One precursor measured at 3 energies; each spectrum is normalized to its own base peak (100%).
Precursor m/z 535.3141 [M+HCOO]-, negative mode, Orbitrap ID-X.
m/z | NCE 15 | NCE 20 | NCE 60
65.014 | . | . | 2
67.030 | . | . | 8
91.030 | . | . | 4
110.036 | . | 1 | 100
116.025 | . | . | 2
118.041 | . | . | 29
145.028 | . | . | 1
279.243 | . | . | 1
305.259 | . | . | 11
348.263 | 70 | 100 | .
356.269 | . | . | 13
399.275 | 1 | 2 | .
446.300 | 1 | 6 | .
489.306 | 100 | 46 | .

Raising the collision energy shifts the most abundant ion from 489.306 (C26H41N4O5-) to 110.036 (C4H4N3O-).
- MolecularFormula: C26H42N4O5
- Which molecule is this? Sapacitabine
- Any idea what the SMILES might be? CCCCCCCCCCCCCCCC(=O)Nc1ccn(C2OC(CO)C(O)C2C#N)c(=O)n1
